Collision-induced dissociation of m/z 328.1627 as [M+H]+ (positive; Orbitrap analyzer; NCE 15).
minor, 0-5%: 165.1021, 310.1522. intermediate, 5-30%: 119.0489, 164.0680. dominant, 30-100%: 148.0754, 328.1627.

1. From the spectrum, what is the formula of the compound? C16H20F3N3O
2. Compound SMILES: C(F)(F)(F)C12CNCC1(CNC(=O)c1ccc(CCN)cc1)C2
